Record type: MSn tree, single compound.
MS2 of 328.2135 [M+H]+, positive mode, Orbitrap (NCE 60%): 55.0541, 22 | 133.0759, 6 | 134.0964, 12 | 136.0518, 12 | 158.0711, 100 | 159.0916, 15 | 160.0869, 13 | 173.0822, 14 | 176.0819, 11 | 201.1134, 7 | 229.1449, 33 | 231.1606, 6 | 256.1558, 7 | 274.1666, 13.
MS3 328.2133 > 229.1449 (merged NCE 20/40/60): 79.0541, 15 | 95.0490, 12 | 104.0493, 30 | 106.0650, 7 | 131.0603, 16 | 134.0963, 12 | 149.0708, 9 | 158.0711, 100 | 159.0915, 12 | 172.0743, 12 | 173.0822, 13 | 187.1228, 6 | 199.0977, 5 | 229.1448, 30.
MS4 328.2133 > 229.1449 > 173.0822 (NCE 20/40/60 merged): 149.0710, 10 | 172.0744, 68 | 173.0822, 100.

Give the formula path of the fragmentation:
C18H26N5O+ -(C5H9NO)-> C13H17N4+ -(C4H8)-> C9H9N4+
State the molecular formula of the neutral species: C18H25N5O
Structure, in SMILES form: CCN(CC)c1nc(C(=O)NCC2CC2)nc2nc(C)cc(C)c12
So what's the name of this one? N-(CYCLOPROPYLMETHYL)-4-(DIETHYLAMINO)-5,7-DIMETHYLPYRIDO[2,3-D]PYRIMIDINE-2-CARBOXAMIDE
